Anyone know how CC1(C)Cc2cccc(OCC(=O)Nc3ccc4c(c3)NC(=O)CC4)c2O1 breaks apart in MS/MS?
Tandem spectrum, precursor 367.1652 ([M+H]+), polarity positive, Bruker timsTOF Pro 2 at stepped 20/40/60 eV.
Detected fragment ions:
strong (over 30%) at m/z 135.044 [C8H7O2+] 162.079 [C9H10N2O+] 163.086 [C9H11N2O+] 175.087 [C10H11N2O+] 177.091 [C11H13O2+] 367.166 [C21H23N2O4+].
medium (5 to 30%) at m/z 77.039 [C6H5+] 91.055 [C7H7+] 106.065 [C7H8N+] 107.049 [C7H7O+] 119.086 [C9H11+] 121.077 [C7H9N2+] 133.078 [C8H9N2+] 134.084 [C8H10N2+] 149.060 [C9H9O2+] 161.072 [C9H9N2O+] 164.086 [C10H12O2+] 203.082 [C11H11N2O2+] 205.093.
CCS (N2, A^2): 195.2
